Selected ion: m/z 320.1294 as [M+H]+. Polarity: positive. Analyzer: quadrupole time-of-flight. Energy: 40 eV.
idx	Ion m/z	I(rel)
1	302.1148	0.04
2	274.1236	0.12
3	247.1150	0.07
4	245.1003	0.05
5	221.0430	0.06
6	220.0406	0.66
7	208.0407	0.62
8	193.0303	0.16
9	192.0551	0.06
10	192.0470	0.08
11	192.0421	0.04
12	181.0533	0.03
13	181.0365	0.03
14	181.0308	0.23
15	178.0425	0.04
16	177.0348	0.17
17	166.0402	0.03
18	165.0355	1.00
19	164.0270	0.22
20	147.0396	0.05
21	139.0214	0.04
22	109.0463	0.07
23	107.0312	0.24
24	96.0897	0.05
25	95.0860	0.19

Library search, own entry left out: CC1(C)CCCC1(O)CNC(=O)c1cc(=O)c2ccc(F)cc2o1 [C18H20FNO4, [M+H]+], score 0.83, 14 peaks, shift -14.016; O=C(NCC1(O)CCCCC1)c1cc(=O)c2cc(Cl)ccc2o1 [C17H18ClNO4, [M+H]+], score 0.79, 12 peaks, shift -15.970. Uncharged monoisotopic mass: 319.1220. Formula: C17H18FNO4. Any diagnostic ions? 109.0463 = fluorobenzyl. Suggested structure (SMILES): CC1CCCC1(O)CNC(=O)c1cc(=O)c2ccc(F)cc2o1.
